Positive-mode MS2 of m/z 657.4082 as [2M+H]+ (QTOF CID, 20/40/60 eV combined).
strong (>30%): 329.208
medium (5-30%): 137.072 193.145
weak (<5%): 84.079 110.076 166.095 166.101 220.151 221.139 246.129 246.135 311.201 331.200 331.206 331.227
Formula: C17H24N6O
Smiles: CCCc1cc(C(=O)N2CCC(Nc3ccc(C)nn3)CC2)[nH]n1
